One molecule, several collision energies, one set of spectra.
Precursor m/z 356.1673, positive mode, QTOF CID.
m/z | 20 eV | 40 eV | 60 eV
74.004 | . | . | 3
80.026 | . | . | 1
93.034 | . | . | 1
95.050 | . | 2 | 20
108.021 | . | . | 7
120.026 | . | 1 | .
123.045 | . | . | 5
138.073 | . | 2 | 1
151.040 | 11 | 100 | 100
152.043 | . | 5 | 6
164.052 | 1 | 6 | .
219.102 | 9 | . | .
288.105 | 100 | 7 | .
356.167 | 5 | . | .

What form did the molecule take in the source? [M+H]+. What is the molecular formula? C18H23F2NO4. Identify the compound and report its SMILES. COc1ccc(C(=O)N2CCOC(C(F)F)C2)c(OC2CCCC2)c1.
